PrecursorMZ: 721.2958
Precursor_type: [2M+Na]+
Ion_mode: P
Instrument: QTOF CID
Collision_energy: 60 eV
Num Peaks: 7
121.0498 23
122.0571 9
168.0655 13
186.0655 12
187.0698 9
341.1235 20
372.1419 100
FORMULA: C18H23NO6
SMILES: CC=Cc1ccc(OCC(=O)N2CCOC(CC(=O)O)C2)c(OC)c1
